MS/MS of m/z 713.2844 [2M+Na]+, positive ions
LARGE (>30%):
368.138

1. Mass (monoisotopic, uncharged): 345.1477
2. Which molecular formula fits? C21H19N3O2
3. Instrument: Bruker timsTOF Pro 2
4. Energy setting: 20/40/60 eV combined
5. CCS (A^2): 249.7
